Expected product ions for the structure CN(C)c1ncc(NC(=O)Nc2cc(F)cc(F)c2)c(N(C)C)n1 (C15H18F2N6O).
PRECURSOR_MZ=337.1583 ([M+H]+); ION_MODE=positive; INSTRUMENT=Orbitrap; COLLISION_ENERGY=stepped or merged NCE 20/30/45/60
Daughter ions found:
strong (>30%): 208.1195 [C9H14N5O+] 337.1580 [C15H19F2N6O+]
medium (5-30%): 164.0693 [C7H8N4O+] 180.1246 [C8H14N5+] 182.1403 [C8H16N5+] 193.0960 [C8H11N5O+]
weak (<5%): 137.0823 [C6H9N4+] 138.0663 139.0979 [C6H11N4+] 151.0979 [C7H11N4+] 165.1011 178.0726 [C7H8N5O+]
